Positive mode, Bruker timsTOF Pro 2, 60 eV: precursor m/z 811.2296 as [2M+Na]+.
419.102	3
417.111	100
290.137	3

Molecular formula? C18H22N2O6S
Which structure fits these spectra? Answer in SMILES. c1c(C)c(OC)cc(S(=O)(=O)N2CCN(C(=O)c3ccco3)CC2)c1OC
